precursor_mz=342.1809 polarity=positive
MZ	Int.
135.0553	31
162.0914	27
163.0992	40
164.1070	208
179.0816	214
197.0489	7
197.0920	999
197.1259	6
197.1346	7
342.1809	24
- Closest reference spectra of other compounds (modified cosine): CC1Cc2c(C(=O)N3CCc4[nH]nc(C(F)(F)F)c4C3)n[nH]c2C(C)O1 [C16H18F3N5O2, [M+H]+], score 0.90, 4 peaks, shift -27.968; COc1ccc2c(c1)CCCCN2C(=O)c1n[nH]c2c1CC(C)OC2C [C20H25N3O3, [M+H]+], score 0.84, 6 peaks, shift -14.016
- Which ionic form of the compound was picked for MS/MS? [M+H]+
- Molecular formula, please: C19H23N3O3
- Label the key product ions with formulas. 179.0816 C9H11N2O2+; 164.1070 C10H14NO+; 163.0992 C10H13NO+
- Groups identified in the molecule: amide; methoxy; benzene ring; pyrazole
- Top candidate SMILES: COc1ccc2c(c1)CCCN2C(=O)c1n[nH]c2c1CC(C)OC2C
- Which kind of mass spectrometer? Orbitrap ID-X
- Which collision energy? NCE 30
